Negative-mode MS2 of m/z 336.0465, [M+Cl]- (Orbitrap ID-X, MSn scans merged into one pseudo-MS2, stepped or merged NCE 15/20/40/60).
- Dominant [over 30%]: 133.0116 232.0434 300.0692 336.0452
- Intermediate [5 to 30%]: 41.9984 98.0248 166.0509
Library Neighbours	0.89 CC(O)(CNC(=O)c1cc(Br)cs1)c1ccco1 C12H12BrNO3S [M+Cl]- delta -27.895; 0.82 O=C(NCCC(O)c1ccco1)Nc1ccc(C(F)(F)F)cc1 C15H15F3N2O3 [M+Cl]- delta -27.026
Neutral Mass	301.0773
Candidate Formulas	C14H17F2NS2 (+0.2 ppm), C16H15NO3S (-0.6 ppm), C10H14F3NO6 (-0.7 ppm); 24 CHNOPSFCl formulas within 5 ppm
Formula	C16H15NO3S
Smiles	CC(O)(CNC(=O)c1cc2ccccc2s1)c1ccco1
